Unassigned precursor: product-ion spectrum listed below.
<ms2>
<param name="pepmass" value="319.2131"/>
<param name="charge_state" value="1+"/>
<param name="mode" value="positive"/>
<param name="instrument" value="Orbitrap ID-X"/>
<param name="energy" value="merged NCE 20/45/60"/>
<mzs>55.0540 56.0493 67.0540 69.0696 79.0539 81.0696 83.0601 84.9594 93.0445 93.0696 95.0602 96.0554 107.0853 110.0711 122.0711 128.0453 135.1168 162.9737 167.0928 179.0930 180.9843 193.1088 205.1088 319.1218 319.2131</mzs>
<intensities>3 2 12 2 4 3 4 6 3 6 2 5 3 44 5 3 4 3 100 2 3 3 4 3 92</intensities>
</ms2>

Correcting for [M+H]+, the parent compound comes out at 319.2131 - 1.0073 = 318.2058 Da.
Mass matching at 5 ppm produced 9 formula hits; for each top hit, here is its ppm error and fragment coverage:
C17H26N4O2 +0.8 ppm, 92%
C10H26N10S -1.4 ppm, 46%
C14H27FN4O3 -2.8 ppm, 46%
C12H27ClN8 +3.5 ppm, 90%
Fragments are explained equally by C17H26N4O2 and C12H27ClN8; identified formula C17H26N4O2 (+0.8 ppm, RDBE 7).
Assigned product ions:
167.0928 C7H11N4O+, loss of C10H16O
122.0711 C6H8N3+, loss of C11H19NO2
110.0711 C5H8N3+, loss of C12H19NO2
96.0554 C4H6N3+, loss of C13H21NO2
93.0696 C7H9+, loss of C10H18N4O2
79.0539 C6H7+, loss of C11H20N4O2
67.0540 C5H7+, loss of C12H20N4O2
Identified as O=C1c2cc(NC(=O)CCC3CCCCCC3)nn2CCN1C (molecular formula C17H26N4O2).
